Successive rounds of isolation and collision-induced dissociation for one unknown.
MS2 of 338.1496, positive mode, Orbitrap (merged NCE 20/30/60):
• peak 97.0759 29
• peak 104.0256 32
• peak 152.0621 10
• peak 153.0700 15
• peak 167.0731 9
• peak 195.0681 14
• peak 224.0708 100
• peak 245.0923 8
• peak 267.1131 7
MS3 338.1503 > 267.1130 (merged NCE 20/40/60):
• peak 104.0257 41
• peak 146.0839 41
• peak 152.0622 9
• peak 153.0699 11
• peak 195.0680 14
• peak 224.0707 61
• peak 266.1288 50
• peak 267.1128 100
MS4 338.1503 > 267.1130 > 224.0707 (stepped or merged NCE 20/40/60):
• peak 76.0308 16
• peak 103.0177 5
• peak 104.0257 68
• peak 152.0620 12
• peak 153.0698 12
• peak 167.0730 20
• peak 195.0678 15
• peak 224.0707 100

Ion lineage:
C19H20N3O3+ -(C3H5NO)-> C16H15N2O2+ -(C2H5N)-> C14H10NO2+
Which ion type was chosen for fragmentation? [M+H]+
Suggest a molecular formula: C19H19N3O3
Predicted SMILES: c1ccccc1NC(=O)c1ccc(C(=O)N2CCNC(=O)CC2)cc1
